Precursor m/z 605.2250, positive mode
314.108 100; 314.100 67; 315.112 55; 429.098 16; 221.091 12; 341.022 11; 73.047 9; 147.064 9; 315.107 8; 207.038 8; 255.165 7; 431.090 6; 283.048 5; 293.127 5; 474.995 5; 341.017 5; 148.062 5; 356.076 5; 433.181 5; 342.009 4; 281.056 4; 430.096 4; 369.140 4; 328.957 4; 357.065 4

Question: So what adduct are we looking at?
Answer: [2M+Na]+
Question: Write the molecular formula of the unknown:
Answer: C15H15F2N3O
Question: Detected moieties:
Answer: amide, benzene ring, pyrazole, aryl fluoride
Question: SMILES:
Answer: Cc1[nH]ncc1C(=O)NC(c1cc(F)ccc1F)C1CC1
Question: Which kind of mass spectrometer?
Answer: Bruker timsTOF Pro 2
Question: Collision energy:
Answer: 40 eV
Question: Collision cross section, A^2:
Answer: 239.7
